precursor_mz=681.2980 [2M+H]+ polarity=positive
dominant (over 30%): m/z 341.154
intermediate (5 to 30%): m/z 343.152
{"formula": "C16H24N2O4S", "precursor_ion": "C32H49N4O8S2+", "rdbe": "6", "instrument": "Bruker timsTOF Pro 2", "collision_energy": "20 eV", "ccs": "243.8"}
